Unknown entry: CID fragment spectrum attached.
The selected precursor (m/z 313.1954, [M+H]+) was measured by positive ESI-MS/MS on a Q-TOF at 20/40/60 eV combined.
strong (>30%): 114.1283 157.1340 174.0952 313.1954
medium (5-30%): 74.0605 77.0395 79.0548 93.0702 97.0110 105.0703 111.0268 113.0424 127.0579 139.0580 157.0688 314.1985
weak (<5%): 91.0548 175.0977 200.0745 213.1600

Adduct [M+H]+ -> M = 313.1954 - 1.0073 = 312.1881 Da
23 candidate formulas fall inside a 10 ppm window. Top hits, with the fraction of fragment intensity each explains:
C13H29FN2O3S -0.5 ppm, 52%
C11H23F3N6O -1.3 ppm, 35%
C16H28N2O2S +3.1 ppm, 90%
C9H25FN8OS +8.1 ppm, 66%
C13H24N6O3 -9.2 ppm, 53%
The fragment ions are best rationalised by C16H28N2O2S (delta +3.1 ppm, RDBE 4).
The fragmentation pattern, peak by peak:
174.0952 C8H16NOS+, loss of C8H13NO
157.1340 C8H17N2O+, loss of C8H12OS
157.0688 C8H13OS+, loss of C8H16N2O
114.1283 C7H16N+, loss of C9H13NO2S
105.0703 C8H9+, loss of C8H20N2O2S
Bond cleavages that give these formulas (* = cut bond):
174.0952 *NC1CCOC2(CCSC2)C1
157.1340 *NC(=O)NCC1(CCC)CC1
157.0688 *C1CCOC2(CCSC2)C1
114.1283 *NCC1(CCC)CC1
These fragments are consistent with 1-{6-oxa-2-thiaspiro[4.5]decan-9-yl}-3-[(1-propylcyclopropyl)methyl]urea, C16H28N2O2S (CCCC1(CNC(=O)NC2CCOC3(CCSC3)C2)CC1).
